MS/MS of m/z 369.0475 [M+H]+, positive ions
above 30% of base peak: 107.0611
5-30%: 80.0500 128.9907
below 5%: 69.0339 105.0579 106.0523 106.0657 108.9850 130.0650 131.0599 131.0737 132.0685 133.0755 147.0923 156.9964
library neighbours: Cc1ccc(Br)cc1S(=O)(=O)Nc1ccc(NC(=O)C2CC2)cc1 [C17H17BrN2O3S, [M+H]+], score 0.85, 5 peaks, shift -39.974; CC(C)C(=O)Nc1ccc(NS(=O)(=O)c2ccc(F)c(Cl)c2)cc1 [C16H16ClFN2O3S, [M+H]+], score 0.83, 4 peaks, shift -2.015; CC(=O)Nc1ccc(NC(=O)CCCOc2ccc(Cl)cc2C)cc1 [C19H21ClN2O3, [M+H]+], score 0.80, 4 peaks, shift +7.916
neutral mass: 368.0398
formula: C16H14ClFN2O3S
smiles: O=C(Nc1ccc(NS(=O)(=O)c2ccc(F)c(Cl)c2)cc1)C1CC1
instrument: Bruker timsTOF Pro 2
collision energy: 60 eV
ccs: 189.2
